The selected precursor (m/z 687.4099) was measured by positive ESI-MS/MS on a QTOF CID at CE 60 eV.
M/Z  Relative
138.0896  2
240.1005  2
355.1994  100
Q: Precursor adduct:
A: [2M+Na]+
Q: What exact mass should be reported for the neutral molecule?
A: 332.2100
Q: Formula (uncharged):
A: C19H28N2O3
Q: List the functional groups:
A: alcohol, methoxy, urea, benzene ring, piperidine
Q: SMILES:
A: COc1ccc2c(c1)CCCC2CNC(=O)N1CCCC(CO)C1
